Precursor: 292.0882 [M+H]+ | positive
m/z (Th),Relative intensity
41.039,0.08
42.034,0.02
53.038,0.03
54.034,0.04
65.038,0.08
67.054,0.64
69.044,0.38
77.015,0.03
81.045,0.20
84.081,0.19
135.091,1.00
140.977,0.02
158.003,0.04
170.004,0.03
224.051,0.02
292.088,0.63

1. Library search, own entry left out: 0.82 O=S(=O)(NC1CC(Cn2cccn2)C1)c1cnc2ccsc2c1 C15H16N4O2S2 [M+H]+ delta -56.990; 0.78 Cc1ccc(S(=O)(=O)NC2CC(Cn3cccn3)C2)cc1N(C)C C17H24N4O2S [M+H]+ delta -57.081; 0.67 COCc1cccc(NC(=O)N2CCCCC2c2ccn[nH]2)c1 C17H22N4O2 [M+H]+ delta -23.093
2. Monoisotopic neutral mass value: 291.0808
3. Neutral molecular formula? C11H18ClN3O2S
4. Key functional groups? sulfonamide, pyrazole
5. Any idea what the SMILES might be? O=S(=O)(CCCCl)NC1CC(Cn2cccn2)C1
6. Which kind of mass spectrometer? Orbitrap ID-X, MSn scans merged into one pseudo-MS2
7. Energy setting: stepped or merged NCE 20/30/40/60
